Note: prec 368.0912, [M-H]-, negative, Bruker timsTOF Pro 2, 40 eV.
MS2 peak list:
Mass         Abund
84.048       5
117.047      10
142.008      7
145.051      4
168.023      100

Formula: C18H16ClN5O2
Groups: amide; benzene ring; aryl chloride
Smiles: CC(C(=O)N1CCOc2c(Cl)cccc21)n1nnc(-c2ccccc2)n1
